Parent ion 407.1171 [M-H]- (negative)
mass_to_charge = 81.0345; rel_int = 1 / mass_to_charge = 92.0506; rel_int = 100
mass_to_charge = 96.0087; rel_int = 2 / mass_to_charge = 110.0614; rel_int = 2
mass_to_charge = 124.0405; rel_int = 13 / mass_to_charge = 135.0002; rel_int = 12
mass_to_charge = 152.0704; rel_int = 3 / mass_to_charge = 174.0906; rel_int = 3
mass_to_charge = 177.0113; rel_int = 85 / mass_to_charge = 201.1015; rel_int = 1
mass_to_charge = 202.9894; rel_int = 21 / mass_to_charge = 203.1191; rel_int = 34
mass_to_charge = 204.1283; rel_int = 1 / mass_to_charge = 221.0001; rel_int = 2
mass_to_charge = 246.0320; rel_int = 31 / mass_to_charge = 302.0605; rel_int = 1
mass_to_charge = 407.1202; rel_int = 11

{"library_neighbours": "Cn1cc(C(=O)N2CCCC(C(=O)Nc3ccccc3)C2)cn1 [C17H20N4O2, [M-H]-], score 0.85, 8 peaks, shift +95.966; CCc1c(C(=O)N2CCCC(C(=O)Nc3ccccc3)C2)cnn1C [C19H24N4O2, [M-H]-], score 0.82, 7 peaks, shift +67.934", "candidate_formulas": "C23H21ClN2O3 (+0.8 ppm), C20H20F3N2O2P (+7.2 ppm), C11H18ClF5N8O (+7.7 ppm), C11H27ClFN6O3PS (-7.8 ppm); 202 CHNOPSFCl formulas within 10 ppm", "formula": "C23H21ClN2O3", "fragments": "246.0320 C13H9ClNO2-; 203.1191 C12H15N2O-; 202.9894 C11H4ClO2-; 177.0113 C10H6ClO-; 124.0405 C6H6NO2-; 92.0506 C6H6N-", "smiles": "O=C(Nc1ccccc1)C1CCCN(C(=O)c2ccc(-c3ccccc3Cl)o2)C1", "instrument": "Bruker timsTOF Pro 2", "collision_energy": "40 eV", "ccs": "196.9"}
